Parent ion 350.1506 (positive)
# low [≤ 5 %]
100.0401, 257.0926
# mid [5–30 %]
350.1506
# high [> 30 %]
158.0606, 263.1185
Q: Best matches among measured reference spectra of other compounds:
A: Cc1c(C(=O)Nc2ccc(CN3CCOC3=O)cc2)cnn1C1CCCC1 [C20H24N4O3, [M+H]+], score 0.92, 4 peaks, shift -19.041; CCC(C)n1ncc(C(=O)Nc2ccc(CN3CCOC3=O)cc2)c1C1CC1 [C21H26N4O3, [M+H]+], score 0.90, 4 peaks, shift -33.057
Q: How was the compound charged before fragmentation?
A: [M+H]+
Q: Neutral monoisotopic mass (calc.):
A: 349.1426
Q: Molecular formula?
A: C20H19N3O3
Q: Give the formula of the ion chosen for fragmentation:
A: C20H20N3O3+
Q: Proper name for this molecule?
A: 1-methyl-N-{4-[(2-oxo-1,3-oxazolidin-3-yl)methyl]phenyl}-1H-indole-4-carboxamide
Q: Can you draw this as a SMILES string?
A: Cn1ccc2c(C(=O)Nc3ccc(CN4CCOC4=O)cc3)cccc21
Q: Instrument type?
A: Bruker timsTOF Pro 2
Q: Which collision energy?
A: 20 eV
Q: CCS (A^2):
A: 188.3
